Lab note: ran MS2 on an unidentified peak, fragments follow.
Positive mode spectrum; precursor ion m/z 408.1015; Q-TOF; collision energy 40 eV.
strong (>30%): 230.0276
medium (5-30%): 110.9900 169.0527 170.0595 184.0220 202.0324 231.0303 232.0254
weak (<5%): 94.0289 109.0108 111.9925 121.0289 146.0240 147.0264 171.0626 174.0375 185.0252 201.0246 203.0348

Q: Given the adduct [M+H]+, what is the neutral mass? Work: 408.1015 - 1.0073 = 407.0942 Da.
Formula: C21H17N3O4S, +0.6 ppm, RDBE 15 (one of 194 candidates at 10 ppm).
Fragment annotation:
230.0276 C12H8NO2S+, loss of C9H10N2O2
202.0324 C11H8NOS+, loss of C10H10N2O3
201.0246 C11H7NOS+, loss of C10H11N2O3
184.0220 C11H6NS+, loss of C10H12N2O4
174.0375 C10H8NS+, loss of C11H10N2O4
110.9900 C5H3OS+, loss of C16H15N3O3
Best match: NC(=O)C1CN(C(=O)c2cccc(NC(=O)c3cccs3)c2)c2ccccc2O1 [C21H17N3O4S]
